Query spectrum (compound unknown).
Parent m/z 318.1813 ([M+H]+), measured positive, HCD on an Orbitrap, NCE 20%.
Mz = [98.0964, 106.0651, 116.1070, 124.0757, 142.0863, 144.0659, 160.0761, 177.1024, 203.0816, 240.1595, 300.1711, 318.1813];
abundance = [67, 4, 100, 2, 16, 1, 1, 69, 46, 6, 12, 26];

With [M+H]+ as the ion type, we get M = 318.1813 - 1.0073 = 317.1740.
Neutral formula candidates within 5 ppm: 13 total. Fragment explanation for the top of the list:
C8H25FN7O3P -0.1 ppm, 93%
C17H23N3O3 +0.3 ppm, 100%
C10H23N9OS -1.9 ppm, 78%
C12H24ClN7O +3.0 ppm, 67%
C11H24N7O2P +3.5 ppm, 80%
Going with C17H23N3O3 here - most fragments fit it, +0.3 ppm off, RDBE 8.
Here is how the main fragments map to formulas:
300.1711 C17H22N3O2+, loss of water (H2O)
203.0816 C11H11N2O2+, loss of C6H13NO
177.1024 C10H13N2O+, loss of C7H11NO2
142.0863 C7H12NO2+, loss of C10H12N2O
116.1070 C6H14NO+, loss of C11H10N2O2
106.0651 C7H8N+, loss of C10H16N2O3
98.0964 C6H12N+, loss of C11H12N2O3
Q: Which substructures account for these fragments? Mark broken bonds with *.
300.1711 *C1(C)CCCN(C(=O)NC2CCN(c3ccccc3)C2=O)C1
203.0816 *C(=O)NC1CCN(c2ccccc2)C1=O
177.1024 *NC1CCN(c2ccccc2)C1=O
142.0863 *C(=O)N1CCCC(C)(O)C1
The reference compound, CC1(O)CCCN(C(=O)NC2CCN(c3ccccc3)C2=O)C1, has the formula C17H23N3O3.
This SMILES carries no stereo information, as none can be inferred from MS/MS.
